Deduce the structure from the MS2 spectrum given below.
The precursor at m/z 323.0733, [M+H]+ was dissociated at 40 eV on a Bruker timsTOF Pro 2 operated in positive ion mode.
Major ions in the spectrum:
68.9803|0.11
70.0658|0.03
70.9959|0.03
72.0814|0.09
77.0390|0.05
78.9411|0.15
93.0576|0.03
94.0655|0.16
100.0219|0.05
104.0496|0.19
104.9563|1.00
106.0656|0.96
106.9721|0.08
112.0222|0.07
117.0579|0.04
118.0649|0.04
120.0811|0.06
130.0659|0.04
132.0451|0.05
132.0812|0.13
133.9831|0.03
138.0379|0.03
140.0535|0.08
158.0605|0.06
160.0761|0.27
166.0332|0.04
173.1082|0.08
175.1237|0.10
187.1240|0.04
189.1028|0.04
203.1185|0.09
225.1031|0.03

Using [M+H]+, the arithmetic 323.0733 - 1.0073 gives 322.0660 Da for M.
10 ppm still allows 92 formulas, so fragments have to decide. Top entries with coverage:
C14H15ClN4OS +1.6 ppm, 100%
C13H15N4O2PS +2.1 ppm, 100%
C12H20ClN2O2PS -3.5 ppm, 98%
C14H15ClN4OS and C13H15N4O2PS tie on the fragments. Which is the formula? C14H15ClN4OS (+1.6 ppm, RDBE 9).
Fragments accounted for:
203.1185 C12H15N2O+, loss of C2HClN2S
175.1237 C11H15N2+, loss of C3HClN2OS
173.1082 C11H13N2+, loss of C3H3ClN2OS
160.0761 C10H10NO+, loss of C4H6ClN3S
132.0812 C9H10N+, loss of C5H6ClN3OS
106.0656 C7H8N+, loss of C7H8ClN3OS
104.0496 C7H6N+, loss of C7H10ClN3OS
94.0655 C6H8N+, loss of C8H8ClN3OS
72.0814 C4H10N+, loss of C10H6ClN3OS
For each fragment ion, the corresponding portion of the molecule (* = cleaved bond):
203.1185 *CN(C)C1CCN(c2ccccc2)C1=O
160.0761 *C1CCN(c2ccccc2)C1=O
106.0656 *CN(*)c1ccccc1
104.0496 *CN(*)c1ccccc1
Identified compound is 3-{[(5-chloro-1,2,3-thiadiazol-4-yl)methyl](methyl)amino}-1-phenylpyrrolidin-2-one; C14H15ClN4OS; c1(N2CCC(N(C)Cc3nnsc3Cl)C2=O)ccccc1
